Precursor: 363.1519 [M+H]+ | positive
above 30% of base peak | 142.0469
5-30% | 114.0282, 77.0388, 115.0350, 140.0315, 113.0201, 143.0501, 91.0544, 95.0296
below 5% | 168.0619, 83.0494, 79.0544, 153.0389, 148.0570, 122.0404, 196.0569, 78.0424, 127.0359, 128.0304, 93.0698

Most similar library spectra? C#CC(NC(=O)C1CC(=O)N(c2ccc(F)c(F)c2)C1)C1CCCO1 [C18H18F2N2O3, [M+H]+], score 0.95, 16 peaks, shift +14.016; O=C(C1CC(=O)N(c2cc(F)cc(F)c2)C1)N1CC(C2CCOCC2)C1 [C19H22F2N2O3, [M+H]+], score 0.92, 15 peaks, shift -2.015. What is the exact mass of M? 362.1442. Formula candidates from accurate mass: C21H24ClFO2 (-0.7 ppm), C10H22F3N6O3P (+0.9 ppm), C19H20F2N2O3 (+1.2 ppm), C16H25Cl2FN4 (+1.6 ppm), C11H27FN4O4S2 (-3.2 ppm); 90 CHNOPSFCl formulas within 10 ppm. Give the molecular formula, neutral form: C19H20F2N2O3. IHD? 10. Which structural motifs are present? amide; lactam; benzene ring; aryl fluoride; alkyne. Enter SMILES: C#CC(NC(=O)C1CC(=O)N(c2ccc(F)c(F)c2)C1)C1CCOCC1. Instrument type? Bruker timsTOF Pro 2. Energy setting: 60 eV. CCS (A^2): 190.5.
